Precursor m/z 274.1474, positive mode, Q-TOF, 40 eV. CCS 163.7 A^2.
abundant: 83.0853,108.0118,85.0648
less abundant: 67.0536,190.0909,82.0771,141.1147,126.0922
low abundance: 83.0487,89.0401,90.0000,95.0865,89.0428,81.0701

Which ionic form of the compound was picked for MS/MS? [M+H]+. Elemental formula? C13H23NO3S. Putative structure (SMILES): CC1OCCC1S(=O)CC(=O)NC1CCCCC1.
